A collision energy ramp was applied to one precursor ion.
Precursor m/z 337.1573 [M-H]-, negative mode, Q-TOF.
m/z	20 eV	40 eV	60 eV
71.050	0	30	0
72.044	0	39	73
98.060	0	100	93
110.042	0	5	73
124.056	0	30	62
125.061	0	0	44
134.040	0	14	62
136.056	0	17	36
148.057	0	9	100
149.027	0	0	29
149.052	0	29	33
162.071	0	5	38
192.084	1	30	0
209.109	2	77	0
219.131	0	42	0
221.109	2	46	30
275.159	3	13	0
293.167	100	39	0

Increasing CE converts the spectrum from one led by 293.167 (C16H22FN2O2-) to one led by 148.057 (C9H7FN-).
{"fragments": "293.167 C16H22FN2O2-; 275.159 C16H20FN2O-; 219.131 C13H16FN2-; 209.109 C11H14FN2O-; 192.084 C11H11FNO-; 162.071 C10H9FN-; 149.052 C8H6FN2-; 148.057 C9H7FN-", "formula": "C17H23FN2O4", "smiles": "CC(C(=O)O)C(=O)NC(C)c1cc(F)ccc1N1CCC(O)CC1"}
